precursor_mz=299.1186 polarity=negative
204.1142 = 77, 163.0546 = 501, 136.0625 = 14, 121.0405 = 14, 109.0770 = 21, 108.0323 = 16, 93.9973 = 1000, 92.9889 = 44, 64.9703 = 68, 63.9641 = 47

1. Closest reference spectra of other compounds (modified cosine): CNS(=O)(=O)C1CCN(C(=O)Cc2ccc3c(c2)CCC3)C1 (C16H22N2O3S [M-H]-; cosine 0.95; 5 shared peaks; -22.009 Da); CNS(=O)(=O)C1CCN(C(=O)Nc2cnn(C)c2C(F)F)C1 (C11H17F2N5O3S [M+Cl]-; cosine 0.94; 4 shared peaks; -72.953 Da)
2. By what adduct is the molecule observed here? [M-H]-
3. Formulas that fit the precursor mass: C12H26ClO4P (+0.5 ppm), C12H17F5N2O (-0.8 ppm), C12H20N4O3S (+0.9 ppm), C7H15F3N8O2 (-3.8 ppm); 37 CHNOPSFCl formulas within 10 ppm
4. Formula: C12H20N4O3S
5. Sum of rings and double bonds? 5
6. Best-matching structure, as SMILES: CNS(=O)(=O)C1CCN(C(=O)c2cn[nH]c2C(C)C)C1
7. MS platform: Bruker timsTOF Pro 2
8. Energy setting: 40 eV
9. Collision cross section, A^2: 167.0
